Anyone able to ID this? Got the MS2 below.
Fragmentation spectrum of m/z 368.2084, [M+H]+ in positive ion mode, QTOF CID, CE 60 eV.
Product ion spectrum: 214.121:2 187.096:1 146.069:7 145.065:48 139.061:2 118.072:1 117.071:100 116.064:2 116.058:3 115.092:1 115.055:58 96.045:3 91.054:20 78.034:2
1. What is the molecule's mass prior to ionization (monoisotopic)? 367.2008
2. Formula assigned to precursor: C20H26N5O2+
3. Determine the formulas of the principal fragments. 145.065 C10H9O+, 117.071 C9H9+, 115.055 C9H7+, 91.054 C7H7+
4. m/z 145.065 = C10H9O+
5. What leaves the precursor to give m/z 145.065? C10H17N5O
6. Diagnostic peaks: 91.054 = benzyl/tropylium
7. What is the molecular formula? C20H25N5O2
8. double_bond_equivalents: 11
9. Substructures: amide, tertiary amine, aniline nitrogen, benzene ring, pyrrolidine, pyrimidine
10. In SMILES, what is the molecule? CN(Cc1cc(=O)[nH]c(N)n1)C1CCN(C(=O)c2cccc3c2CCC3)C1
